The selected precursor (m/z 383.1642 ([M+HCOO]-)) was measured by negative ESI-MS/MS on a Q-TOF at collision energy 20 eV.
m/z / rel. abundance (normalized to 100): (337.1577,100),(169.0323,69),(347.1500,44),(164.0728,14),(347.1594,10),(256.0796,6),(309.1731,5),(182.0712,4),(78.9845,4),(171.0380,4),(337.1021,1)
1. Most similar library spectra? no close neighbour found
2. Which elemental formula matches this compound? C17H26N2O3S
3. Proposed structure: c1(S(C)(=O)=O)ccccc1CC(=O)NCCN1CCCC1(C)C
